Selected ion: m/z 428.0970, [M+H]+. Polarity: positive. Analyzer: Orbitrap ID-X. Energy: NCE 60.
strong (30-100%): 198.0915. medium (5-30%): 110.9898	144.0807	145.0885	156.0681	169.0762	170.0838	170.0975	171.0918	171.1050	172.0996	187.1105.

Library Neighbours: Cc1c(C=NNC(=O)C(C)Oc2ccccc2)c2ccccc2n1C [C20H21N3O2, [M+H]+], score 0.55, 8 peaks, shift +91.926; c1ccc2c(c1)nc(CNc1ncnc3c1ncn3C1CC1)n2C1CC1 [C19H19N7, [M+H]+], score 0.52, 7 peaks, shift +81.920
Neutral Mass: 427.0895
Formula: C21H22BrN3O2
Precursor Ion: C21H23BrN3O2+
Fragments: 172.0996 C11H12N2+, 171.0918 C11H11N2+, 170.0838 C11H10N2+, 169.0762 C11H9N2+, 156.0681 C10H8N2+, 145.0885 C10H11N+, 144.0807 C10H10N+
Smiles: Cc1cc(Br)cc(C)c1OCC(=O)NN=Cc1c(C)n(C)c2ccccc12
